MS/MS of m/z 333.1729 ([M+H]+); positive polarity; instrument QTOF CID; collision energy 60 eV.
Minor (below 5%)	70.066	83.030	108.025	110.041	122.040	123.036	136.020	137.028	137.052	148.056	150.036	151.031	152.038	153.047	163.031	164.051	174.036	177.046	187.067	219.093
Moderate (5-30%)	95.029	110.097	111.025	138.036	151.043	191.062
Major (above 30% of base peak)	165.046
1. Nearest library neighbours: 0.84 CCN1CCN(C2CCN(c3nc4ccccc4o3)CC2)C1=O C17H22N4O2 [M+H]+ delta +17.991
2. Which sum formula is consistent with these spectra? C17H21FN4O2
3. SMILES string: NC(=O)C1CCCN1C1CCN(c2nc3cc(F)ccc3o2)CC1
